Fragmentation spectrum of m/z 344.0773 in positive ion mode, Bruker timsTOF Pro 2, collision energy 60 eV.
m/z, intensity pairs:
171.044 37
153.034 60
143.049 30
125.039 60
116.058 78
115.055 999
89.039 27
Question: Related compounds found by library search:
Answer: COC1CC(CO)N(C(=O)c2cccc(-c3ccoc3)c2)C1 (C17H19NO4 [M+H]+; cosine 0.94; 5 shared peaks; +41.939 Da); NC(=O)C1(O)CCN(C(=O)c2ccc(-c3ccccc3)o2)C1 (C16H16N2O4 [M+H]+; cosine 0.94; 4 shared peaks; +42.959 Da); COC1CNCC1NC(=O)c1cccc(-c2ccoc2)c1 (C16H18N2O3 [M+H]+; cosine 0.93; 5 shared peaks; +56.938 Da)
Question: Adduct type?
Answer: [M+H]+
Question: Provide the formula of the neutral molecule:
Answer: C15H15F2NO4S
Question: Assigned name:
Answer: 5-[(2,2-difluoroethyl)(ethyl)sulfamoyl]naphthalene-1-carboxylic acid
Question: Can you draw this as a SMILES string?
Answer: CCN(CC(F)F)S(=O)(=O)c1cccc2c(C(=O)O)cccc12
